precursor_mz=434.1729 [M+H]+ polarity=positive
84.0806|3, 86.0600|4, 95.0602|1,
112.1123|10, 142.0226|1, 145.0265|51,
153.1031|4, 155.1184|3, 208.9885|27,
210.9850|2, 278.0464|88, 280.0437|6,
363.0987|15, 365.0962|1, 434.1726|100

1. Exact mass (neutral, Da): 433.1647
2. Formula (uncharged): C19H26F3N3O3S
3. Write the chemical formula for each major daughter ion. 363.0987 C15H18F3N2O3S+; 278.0464 C11H11F3NO2S+; 208.9885 C7H4F3O2S+; 145.0265 C7H4F3+; 112.1123 C7H14N+
4. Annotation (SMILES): CC(CN1CCCC1)NC(=O)C1CCCN1S(=O)(=O)c1ccccc1C(F)(F)F
5. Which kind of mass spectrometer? Bruker timsTOF Pro 2
6. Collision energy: 20/40/60 eV combined
7. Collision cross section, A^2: 187.2
